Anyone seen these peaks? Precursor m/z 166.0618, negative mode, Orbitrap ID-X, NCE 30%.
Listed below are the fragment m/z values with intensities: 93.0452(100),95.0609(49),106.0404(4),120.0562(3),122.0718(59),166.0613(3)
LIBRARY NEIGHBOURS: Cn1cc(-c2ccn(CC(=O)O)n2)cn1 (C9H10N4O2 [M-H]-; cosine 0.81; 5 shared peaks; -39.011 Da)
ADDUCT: [M-H]-
CANDIDATE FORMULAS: C7H9N3O2 (-2.4 ppm)
FORMULA: C7H9N3O2
FRAGMENTS: 122.0718 C6H8N3-; 106.0404 C5H4N3-; 95.0609 C5H7N2-; 93.0452 C5H5N2-
NEUTRAL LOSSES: CO2 (carbon dioxide) to 122.0718; C2H4O2 (acetic acid) to 106.0404
SMILES: Cc1cc(NCC(=O)O)ncn1
